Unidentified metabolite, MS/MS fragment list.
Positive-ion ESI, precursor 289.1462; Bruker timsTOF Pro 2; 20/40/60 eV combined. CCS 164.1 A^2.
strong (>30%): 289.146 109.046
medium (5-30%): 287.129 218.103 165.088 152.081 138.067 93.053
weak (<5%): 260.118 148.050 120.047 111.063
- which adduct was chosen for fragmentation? [M+H]+
- What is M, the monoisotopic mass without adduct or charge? 288.1386
- Determine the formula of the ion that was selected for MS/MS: C15H18FN4O+
- Which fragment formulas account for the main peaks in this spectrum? 152.081 C7H10N3O+, 138.067 C6H8N3O+, 109.046 C7H6F+
- What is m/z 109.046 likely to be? C7H6F+
- what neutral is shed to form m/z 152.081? C8H8FN
- Marker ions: 109.046 = fluorobenzyl
- Based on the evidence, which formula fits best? C15H17FN4O
- Note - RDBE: 9
- What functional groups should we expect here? phenol; tertiary amine; aniline nitrogen; benzene ring; pyrrolidine; pyrimidine; aryl fluoride
- SMILES: Nc1nc(O)cc(C2CCN(Cc3cccc(F)c3)C2)n1
